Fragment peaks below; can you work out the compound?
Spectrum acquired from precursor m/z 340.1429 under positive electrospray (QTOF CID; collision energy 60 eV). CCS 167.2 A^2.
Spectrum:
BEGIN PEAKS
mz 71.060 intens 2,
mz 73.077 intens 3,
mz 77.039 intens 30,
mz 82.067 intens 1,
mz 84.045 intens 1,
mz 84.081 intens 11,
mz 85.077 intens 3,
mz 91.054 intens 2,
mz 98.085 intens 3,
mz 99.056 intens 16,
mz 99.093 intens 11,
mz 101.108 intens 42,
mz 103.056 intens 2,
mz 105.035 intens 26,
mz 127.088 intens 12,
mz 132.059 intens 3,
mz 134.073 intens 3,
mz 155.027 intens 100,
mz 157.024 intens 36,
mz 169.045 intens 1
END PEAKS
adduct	[M+H]+
formula	C16H22ClN3O3
smiles	COc1ccc(CCC(=O)N2CCCN(C(N)=O)CC2)cc1Cl
